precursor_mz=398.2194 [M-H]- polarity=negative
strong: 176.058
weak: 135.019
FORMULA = C21H29N5O3
RDBE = 10
GROUPS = amide; pyridine; pyrazole
SMILES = Cc1nn(C)c(C)c1CCCN(C)C(=O)COc1ccc(NC(=O)C2CC2)cn1
NAME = N-[6-({METHYL[3-(1,3,5-TRIMETHYL-1H-PYRAZOL-4-YL)PROPYL]CARBAMOYL}METHOXY)PYRIDIN-3-YL]CYCLOPROPANECARBOXAMIDE
INSTRUMENT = Orbitrap ID-X
COLLISION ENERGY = NCE 30
